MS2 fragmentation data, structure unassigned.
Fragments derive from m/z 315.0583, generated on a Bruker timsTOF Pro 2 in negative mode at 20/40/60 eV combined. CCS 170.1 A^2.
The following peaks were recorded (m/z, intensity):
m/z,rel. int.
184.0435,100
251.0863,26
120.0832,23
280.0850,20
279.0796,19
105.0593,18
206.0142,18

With [M+Cl]- as the ion type, we get M = 315.0583 - 34.9694 = 280.0889.
Mass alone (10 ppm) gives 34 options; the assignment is C13H16N2O3S, error +2.6 ppm, RDBE 7.
Explaining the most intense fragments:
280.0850 C13H16N2O3S-, loss of a chlorine radical (Cl)
279.0796 C13H15N2O3S-, loss of hydrogen chloride (ClH)
251.0863 C12H15N2O2S-, loss of CHClO
184.0435 C8H10NO2S-, loss of C5H6ClNO
Observed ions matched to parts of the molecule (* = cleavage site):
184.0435 *NS(=O)(=O)c1cccc(CC)c1
Candidate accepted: CCc1cccc(S(=O)(=O)NCCc2cnoc2)c1, C13H16N2O3S.
